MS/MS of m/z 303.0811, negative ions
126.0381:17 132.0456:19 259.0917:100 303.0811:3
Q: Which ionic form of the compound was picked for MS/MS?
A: [M-H]-
Q: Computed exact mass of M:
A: 304.0882
Q: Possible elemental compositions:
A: C15H16N2O3S (+0.7 ppm), C10H17ClN6OS (+3.5 ppm), C10H16F4N2O2S (+5.0 ppm), C8H16F3N4O3P (-9.3 ppm); 60 CHNOPSFCl formulas within 10 ppm
Q: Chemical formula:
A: C15H16N2O3S
Q: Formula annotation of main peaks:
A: 259.0917 C14H15N2OS-; 132.0456 C8H6NO-; 126.0381 C6H8NS-
Q: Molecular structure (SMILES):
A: CC(C)c1ncc(C(=O)Nc2cccc(CC(=O)O)c2)s1
Q: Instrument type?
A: Bruker timsTOF Pro 2
Q: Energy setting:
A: 20 eV
Q: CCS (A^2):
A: 176.8
